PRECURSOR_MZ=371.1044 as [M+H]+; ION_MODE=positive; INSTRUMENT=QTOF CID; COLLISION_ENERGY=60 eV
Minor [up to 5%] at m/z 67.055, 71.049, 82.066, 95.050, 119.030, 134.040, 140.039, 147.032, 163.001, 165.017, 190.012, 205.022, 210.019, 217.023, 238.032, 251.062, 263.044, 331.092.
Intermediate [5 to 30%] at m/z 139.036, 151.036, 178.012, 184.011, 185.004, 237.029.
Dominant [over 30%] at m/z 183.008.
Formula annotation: C17H17F3N2O2S. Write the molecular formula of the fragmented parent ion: C17H18F3N2O2S+. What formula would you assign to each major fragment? 237.029 C11H7F2N2S+; 217.023 C11H6FN2S+; 190.012 C10H5FNS+. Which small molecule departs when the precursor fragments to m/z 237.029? C6H11FO2. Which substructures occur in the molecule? ester, methoxy, benzene ring, piperidine, thiazole, trifluoromethyl. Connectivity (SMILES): COC(=O)C1CCN(c2nc(-c3ccccc3C(F)(F)F)cs2)CC1. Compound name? methyl 1-{4-[2-(trifluoromethyl)phenyl]-1,3-thiazol-2-yl}piperidine-4-carboxylate.
